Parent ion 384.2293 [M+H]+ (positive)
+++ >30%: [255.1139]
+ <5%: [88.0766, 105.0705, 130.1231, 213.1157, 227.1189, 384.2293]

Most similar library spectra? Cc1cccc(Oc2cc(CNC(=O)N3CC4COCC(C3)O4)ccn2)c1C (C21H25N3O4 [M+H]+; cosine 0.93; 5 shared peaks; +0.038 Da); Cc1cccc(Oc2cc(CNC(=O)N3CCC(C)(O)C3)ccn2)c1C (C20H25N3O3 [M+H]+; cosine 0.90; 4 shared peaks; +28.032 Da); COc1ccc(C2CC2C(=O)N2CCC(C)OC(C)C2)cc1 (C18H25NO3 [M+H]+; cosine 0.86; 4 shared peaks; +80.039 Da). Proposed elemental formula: C22H29N3O3. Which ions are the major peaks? 255.1139 C15H15N2O2+. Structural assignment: c1(Oc2cc(CNC(=O)N3CCC(C)OC(C)C3)ccn2)cccc(C)c1C. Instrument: Bruker timsTOF Pro 2. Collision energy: 40 eV. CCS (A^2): 195.5.
